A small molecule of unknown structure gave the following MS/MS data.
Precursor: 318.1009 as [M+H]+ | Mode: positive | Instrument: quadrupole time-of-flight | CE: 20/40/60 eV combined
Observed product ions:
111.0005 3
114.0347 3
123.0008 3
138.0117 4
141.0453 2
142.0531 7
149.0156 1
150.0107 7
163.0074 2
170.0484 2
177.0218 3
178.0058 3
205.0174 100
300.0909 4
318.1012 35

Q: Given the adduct [M+H]+, what is the neutral mass? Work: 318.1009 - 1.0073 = 317.0936 Da.
Taking C16H16ClN3O2 from the 55 candidates at 10 ppm (+1.6 ppm error, RDBE 10).
How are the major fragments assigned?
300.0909 C16H15ClN3O+, loss of water (H2O)
205.0174 C10H6ClN2O+, loss of C6H11NO
177.0218 C9H6ClN2+, loss of C7H11NO2
142.0531 C9H6N2+, loss of C7H11ClNO2
111.0005 C6H4Cl+, loss of C10H13N3O2
Fragments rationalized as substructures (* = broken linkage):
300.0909 *CC12CC1CN(C(=O)c1cnn(-c3ccccc3Cl)c1)C2
205.0174 *C(=O)c1cnn(-c2ccccc2Cl)c1
177.0218 *c1cnn(-c2ccccc2Cl)c1
142.0531 *c1cnn(-c2ccccc2*)c1
The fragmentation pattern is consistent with O=C(c1cnn(-c2ccccc2Cl)c1)N1CC2CC2(CO)C1, formula C16H16ClN3O2.
